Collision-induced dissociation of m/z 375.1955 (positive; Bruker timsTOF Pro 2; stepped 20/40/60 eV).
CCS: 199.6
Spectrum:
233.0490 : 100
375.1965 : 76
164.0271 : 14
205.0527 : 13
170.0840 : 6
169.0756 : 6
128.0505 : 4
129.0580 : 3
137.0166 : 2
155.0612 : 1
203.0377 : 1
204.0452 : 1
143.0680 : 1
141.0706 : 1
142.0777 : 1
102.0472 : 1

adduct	[M+H]+
neutral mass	374.1873
precursor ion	C20H28ClN4O+
formula	C20H27ClN4O
groups	amide, tertiary amine, benzene ring, pyrrolidine, pyrazole, aryl chloride
smiles	Clc1c(C)nn(-c2ccc(C(=O)N3CCC(CN(C)CC)C3)cc2)c1C
